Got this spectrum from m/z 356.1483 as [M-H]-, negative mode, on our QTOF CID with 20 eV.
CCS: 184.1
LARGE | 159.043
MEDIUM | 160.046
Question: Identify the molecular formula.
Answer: C18H22F3NO3
Question: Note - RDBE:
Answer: 7
Question: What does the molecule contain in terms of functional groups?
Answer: ester, amide, methoxy, benzene ring, trifluoromethyl
Question: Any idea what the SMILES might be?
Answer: COC(=O)C1(CNC(=O)Cc2ccc(C(F)(F)F)cc2)CCCCC1
